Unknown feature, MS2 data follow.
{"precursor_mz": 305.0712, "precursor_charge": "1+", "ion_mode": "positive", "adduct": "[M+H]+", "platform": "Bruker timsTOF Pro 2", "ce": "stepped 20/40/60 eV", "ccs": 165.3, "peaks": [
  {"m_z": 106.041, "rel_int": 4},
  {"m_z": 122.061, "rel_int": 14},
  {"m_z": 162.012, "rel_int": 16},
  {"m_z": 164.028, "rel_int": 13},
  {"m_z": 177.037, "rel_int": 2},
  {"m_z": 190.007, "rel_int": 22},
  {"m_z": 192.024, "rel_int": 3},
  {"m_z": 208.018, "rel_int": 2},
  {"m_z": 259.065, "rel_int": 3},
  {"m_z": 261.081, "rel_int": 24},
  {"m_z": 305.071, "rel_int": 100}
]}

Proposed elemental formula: C13H12N4O3S
Groups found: carboxylic acid, amide, pyrrolidine, thiazole, pyrimidine
Candidate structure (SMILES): O=C(O)C1CCCN1C(=O)c1cnc(-c2ncccn2)s1
